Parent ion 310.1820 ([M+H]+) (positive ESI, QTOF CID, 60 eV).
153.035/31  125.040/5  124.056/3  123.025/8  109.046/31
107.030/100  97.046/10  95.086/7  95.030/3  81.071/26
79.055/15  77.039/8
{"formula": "C17H24FNO3", "groups": "amide, alcohol, benzene ring, aryl fluoride", "smiles": "Fc1cc(C(=O)NC(CCO)C2CCCCC2)ccc1CO"}
